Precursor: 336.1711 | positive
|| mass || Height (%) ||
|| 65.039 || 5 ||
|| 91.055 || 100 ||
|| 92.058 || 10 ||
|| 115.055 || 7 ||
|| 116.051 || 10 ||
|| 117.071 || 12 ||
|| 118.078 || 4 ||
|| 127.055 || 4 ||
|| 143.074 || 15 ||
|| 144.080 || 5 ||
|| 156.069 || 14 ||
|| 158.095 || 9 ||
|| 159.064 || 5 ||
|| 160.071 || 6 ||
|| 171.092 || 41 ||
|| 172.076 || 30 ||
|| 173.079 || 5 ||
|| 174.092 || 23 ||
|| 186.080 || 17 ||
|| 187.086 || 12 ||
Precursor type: [M+H]+
Neutral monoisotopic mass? 335.1634
Possible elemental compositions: C20H21N3O2 (+1.3 ppm), C17H22FN3O3 (-2.1 ppm), C19H26ClNO2 (-4.1 ppm), C14H23F2N3O4 (-5.5 ppm), C12H26ClN7S (-6.2 ppm); 37 CHNOPSFCl formulas within 10 ppm
Which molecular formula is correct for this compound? C20H21N3O2
Diagnostic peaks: 91.055 = benzyl/tropylium
Proposed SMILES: c1(=O)[nH]c(CC(=O)NCc2ccccc2)nc2ccc(C(C)C)cc12
MS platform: Bruker timsTOF Pro 2
CE: 60 eV
Collision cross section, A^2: 190.8
